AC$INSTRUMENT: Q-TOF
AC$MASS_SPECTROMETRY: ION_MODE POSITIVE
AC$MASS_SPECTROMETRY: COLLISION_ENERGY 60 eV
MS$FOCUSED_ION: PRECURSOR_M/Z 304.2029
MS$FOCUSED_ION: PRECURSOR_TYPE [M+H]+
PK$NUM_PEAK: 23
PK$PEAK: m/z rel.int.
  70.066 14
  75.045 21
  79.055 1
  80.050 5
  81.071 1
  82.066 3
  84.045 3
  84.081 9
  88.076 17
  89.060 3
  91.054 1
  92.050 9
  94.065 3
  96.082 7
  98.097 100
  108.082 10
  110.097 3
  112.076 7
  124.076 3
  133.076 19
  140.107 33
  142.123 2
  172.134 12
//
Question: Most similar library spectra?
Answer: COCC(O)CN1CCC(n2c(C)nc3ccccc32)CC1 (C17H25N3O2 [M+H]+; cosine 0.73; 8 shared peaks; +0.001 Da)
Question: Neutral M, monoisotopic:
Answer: 303.1947
Question: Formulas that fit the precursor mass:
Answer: C10H25N9S (+0.9 ppm), C16H30ClNO2 (-2.9 ppm), C17H25N3O2 (+3.1 ppm), C12H25F4N3O (+7.4 ppm); 11 CHNOPSFCl formulas within 10 ppm
Question: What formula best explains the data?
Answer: C17H25N3O2
Question: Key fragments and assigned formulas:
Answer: 140.107 C8H14NO+; 98.097 C6H12N+; 75.045 C3H7O2+
Question: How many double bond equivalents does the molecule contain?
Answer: 7
Question: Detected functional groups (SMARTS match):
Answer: methoxy, tertiary amine, benzene ring, piperidine, imidazole
Question: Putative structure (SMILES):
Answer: COC(CN1CCCCC1c1nc2ccccc2n1C)OC
Question: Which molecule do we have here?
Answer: 2-[1-(2,2-dimethoxyethyl)piperidin-2-yl]-1-methyl-1H-1,3-benzodiazole
